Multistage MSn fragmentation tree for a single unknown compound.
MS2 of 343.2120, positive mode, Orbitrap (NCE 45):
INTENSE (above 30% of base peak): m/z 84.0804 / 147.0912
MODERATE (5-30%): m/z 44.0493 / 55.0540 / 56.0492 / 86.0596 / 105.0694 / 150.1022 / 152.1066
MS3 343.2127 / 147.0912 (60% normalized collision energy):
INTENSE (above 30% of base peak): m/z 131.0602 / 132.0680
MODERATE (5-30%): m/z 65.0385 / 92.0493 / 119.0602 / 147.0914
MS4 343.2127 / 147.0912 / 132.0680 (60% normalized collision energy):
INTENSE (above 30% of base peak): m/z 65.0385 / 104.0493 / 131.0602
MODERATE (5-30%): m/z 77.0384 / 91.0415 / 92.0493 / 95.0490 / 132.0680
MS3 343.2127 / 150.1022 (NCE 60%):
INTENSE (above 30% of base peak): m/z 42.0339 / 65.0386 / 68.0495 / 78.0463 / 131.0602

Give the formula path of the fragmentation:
C19H27N4O2+, minus C10H16N2O2 gives C9H11N2+, minus CH3 gives C8H8N2+
1. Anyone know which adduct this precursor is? [M+H]+
2. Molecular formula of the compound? C19H26N4O2
3. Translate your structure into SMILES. CCc1nc2ccccc2n1C1CCN(C(=O)C(C)NC(C)=O)CC1
